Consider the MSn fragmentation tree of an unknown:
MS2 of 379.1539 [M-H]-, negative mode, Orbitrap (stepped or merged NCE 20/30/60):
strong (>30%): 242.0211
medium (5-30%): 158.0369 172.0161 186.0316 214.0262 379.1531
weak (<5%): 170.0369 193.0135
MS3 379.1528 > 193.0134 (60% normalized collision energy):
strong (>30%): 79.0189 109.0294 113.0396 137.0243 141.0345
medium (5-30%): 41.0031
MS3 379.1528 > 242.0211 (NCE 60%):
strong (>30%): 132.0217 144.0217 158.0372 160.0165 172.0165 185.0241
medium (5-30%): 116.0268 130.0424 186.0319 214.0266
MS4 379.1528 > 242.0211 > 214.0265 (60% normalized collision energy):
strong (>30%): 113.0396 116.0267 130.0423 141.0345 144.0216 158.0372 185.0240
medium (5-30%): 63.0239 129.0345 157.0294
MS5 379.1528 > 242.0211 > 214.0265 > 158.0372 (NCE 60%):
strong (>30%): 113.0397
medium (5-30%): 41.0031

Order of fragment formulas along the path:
C23H23O5- -(C10H17)-> C13H6O5- -(CO)-> C12H6O4- -(C2O2)-> C10H6O2-
formula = C23H24O5
class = Benzopyrans / 1-benzopyrans
smiles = CC(C)=CCCC(C)=CCOc1ccc2oc3cc(O)cc(O)c3c(=O)c2c1
name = 7-[(2E)-3,7-dimethylocta-2,6-dienoxy]-1,3-dihydroxyxanthen-9-one
